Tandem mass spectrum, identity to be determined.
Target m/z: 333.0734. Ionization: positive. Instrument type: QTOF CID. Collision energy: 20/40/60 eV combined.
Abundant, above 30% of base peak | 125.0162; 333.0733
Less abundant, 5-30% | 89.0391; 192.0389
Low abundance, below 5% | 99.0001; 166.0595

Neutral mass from [M+H]+: 333.0734 - 1.0073 = 332.0661 Da.
97 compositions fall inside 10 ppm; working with C13H12ClF3N4O (+2.9 ppm; RDBE 8).
Explaining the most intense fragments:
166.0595 C5H7F3N3+, loss of C8H6ClNO
89.0391 C7H5+, loss of C6H8ClF3N4O
Structure: N(Cc1ccc(Cl)cc1)C(=O)Nc1cnn(CC(F)(F)F)c1 (C13H12ClF3N4O).
